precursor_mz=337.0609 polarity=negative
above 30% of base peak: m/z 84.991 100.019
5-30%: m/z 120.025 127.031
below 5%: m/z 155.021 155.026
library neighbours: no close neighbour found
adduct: [M-H]-
neutral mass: 338.0678
formula: C16H10F4N2O2
fragments: 120.025 C7H3FN-, 100.019 C7H2N-, 84.991 CF3O-
smiles: N#Cc1ccc(CNC(=O)c2ccccc2OC(F)(F)F)c(F)c1
name: N-[(4-cyano-2-fluorophenyl)methyl]-2-(trifluoromethoxy)benzamide
instrument: Bruker timsTOF Pro 2
collision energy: 60 eV
ccs: 181.9
